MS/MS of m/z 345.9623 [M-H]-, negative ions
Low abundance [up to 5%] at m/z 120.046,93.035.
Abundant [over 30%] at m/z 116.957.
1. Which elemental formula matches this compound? C12H10ClNO5S2
2. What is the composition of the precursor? C12H9ClNO5S2-
3. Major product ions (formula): 116.957 C4H2ClS-
4. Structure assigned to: (2S)-2-(3-chlorothiophene-2-sulfonamido)-2-(4-hydroxyphenyl)acetic acid
5. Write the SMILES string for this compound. O=C(O)C(NS(=O)(=O)c1sccc1Cl)c1ccc(O)cc1
6. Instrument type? Bruker timsTOF Pro 2
7. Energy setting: 60 eV
8. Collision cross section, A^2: 166.3
